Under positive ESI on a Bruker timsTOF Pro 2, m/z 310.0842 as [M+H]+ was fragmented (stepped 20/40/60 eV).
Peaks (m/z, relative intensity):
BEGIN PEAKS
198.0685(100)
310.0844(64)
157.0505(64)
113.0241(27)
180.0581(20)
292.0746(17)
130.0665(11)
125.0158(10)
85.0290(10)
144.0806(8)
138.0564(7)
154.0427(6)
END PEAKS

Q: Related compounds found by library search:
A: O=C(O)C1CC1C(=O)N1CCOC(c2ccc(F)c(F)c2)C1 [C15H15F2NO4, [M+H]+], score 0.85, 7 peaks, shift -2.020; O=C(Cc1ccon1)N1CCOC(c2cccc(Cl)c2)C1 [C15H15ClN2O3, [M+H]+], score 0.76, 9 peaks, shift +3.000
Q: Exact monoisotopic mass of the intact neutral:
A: 309.0768
Q: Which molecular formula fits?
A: C15H16ClNO4
Q: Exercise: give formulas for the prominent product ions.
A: 292.0746 C15H15ClNO3+; 198.0685 C10H13ClNO+; 180.0581 C10H11ClN+; 157.0505 C7H9O4+; 113.0241 C5H5O3+
Q: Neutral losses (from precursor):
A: H2O (water) to 292.0746
Q: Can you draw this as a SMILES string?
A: O=C(O)C1CC1C(=O)N1CCOC(c2ccccc2Cl)C1
